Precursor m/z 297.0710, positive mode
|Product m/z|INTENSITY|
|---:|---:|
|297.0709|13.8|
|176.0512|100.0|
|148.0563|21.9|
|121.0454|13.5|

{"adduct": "[M+H]+", "neutral_mass": "296.0631", "candidate_formulas": "C11H7F3N6O (+1.3 ppm), C13H13FN2O3S (+2.1 ppm), C12H15ClF2O4 (+3.5 ppm), C8H14ClFN6OS (+5.0 ppm), C15H11F3O3 (-7.8 ppm); 58 CHNOPSFCl formulas within 10 ppm", "formula": "C13H13FN2O3S", "smiles": "O=S1(=O)CCCN1Cc1coc(-c2cccc(F)c2)n1", "name": "2-{[2-(3-fluorophenyl)-1,3-oxazol-4-yl]methyl}-1lambda6,2-thiazolidine-1,1-dione", "instrument": "Bruker timsTOF Pro 2", "collision_energy": "20 eV", "ccs": "161.2"}
